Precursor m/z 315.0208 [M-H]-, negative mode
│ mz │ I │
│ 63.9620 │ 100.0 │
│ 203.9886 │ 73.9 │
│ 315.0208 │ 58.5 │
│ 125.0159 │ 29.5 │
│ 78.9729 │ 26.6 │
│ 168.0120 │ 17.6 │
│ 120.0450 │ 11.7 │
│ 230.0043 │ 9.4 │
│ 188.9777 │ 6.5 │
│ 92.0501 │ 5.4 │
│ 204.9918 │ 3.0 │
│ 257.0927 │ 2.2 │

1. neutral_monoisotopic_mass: 316.0285
2. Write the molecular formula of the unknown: C12H13ClN2O4S
3. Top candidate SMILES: CN1C(=O)CC(NS(=O)(=O)Cc2ccccc2Cl)C1=O
4. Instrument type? Orbitrap ID-X
5. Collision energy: NCE 20/30/60 merged
